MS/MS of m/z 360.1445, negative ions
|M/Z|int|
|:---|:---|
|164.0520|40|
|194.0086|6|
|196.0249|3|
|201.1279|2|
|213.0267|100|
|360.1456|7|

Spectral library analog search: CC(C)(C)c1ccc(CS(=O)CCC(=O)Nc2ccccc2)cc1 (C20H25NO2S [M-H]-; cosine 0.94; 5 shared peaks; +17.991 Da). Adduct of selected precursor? [M-H]-. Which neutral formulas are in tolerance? C20H24FNO2S (+1.7 ppm), C9H25Cl2N9O2 (+2.6 ppm), C15H24F5NOS (+5.3 ppm), C13H24F4N3O2P (-6.8 ppm), C10H28ClN7OS2 (+9.0 ppm); 70 CHNOPSFCl formulas within 10 ppm. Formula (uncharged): C20H24FNO2S. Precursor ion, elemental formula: C20H23FNO2S-. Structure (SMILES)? C(=O)(CCS(=O)Cc1ccc(C(C)(C)C)cc1)Nc1ccc(F)cc1. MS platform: Bruker timsTOF Pro 2. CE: 20 eV. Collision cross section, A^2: 193.3.
